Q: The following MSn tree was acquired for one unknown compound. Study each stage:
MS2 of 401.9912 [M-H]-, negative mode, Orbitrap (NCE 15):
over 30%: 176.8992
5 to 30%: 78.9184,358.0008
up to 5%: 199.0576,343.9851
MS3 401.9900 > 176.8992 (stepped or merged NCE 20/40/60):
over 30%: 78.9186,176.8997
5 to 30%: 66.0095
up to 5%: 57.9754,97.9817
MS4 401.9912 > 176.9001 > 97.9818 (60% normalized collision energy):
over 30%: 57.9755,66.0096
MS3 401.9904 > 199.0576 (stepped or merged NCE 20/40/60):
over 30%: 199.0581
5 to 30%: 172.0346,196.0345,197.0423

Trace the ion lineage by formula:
C17H13BrN3O2S- -(C15H13O2)-> C2BrN3S-
{"formula": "C17H14BrN3O2S", "class": "Triazoles", "smiles": "O=C(O)CSc1nnc(Br)n1-c1ccc(C2CC2)c2ccccc12", "name": "Lesinurad"}
